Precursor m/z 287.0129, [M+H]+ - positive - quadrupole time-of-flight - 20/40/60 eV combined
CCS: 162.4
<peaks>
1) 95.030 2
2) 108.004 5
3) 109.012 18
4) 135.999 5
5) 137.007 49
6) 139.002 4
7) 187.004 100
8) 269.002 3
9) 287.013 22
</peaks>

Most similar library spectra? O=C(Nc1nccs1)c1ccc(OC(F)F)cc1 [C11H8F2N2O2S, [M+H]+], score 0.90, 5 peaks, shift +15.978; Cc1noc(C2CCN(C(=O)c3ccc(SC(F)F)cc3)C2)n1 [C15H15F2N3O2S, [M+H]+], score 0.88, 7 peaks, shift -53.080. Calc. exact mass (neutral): 286.0046. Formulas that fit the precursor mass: C6H12ClN4O3PS (0.0 ppm), C11H8F2N2OS2 (+3.5 ppm), C11H3FN6OS (-5.9 ppm); 58 CHNOPSFCl formulas within 10 ppm. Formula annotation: C11H8F2N2OS2. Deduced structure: O=C(Nc1nccs1)c1ccc(SC(F)F)cc1.
